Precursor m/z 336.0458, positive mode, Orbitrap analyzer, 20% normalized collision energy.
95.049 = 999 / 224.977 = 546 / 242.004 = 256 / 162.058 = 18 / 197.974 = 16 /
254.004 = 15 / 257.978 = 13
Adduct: [M+H]+
Formula: C16H14ClNO3S
Fragments: 242.004 C10H9ClNO2S+, 224.977 C10H6ClO2S+, 95.049 C6H7O+
Rdbe: 10
Groups: amide, methoxy, benzene ring, furan, thiophene, aryl chloride
Smiles: COc1c(C(=O)NCc2ccc(C)o2)sc2ccc(Cl)cc12
